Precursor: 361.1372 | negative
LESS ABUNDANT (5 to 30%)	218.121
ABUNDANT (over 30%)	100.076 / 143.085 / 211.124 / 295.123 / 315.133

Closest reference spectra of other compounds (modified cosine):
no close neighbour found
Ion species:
[M+HCOO]-
What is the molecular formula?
C15H19F3N2O2
Rings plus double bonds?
6
Compound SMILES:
CCC1(O)CN(C(=O)NC(Cc2ccccc2)C(F)(F)F)C1
Which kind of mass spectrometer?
Bruker timsTOF Pro 2
Collision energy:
stepped 20/40 eV
CCS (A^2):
175.1
